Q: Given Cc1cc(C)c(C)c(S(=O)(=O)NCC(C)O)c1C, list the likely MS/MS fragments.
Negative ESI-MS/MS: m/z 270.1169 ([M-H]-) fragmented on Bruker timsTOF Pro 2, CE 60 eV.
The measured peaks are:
abundant (30-100%): m/z 63.9623 / 78.9731
less abundant (5-30%): m/z 61.9708 / 91.9807
low abundance (0-5%): m/z 79.9841 / 88.9932 / 99.9841 / 107.9764 / 147.0825 / 149.1007 / 158.0967 / 212.0735
CCS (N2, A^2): 163.3
